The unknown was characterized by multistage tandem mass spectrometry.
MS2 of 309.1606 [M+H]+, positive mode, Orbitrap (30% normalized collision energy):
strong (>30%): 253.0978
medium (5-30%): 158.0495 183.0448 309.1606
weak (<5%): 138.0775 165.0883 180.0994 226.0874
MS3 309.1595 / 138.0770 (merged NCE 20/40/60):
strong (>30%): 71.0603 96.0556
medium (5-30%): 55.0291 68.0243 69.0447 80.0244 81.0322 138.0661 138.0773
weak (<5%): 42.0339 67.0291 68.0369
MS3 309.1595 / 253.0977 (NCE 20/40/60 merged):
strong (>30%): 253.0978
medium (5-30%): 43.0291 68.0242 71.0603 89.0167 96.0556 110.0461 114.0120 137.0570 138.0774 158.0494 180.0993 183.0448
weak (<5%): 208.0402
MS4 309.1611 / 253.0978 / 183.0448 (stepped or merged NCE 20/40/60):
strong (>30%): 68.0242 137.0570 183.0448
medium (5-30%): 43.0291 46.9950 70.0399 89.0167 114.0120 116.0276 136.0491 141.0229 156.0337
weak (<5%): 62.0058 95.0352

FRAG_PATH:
C12H21N8S+, minus C7H13N3S gives C5H8N5+
C12H21N8S+, minus C4H8 gives C8H13N8S+
{"formula": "C12H20N8S", "smiles": "CCNc1nc(NC(C)(C)C)nc(-n2cnc(SC)n2)n1", "name": "N2-TERT-BUTYL-N4-ETHYL-6-[3-(METHYLSULFANYL)-1H-1,2,4-TRIAZOL-1-YL]-1,3,5-TRIAZINE-2,4-DIAMINE"}
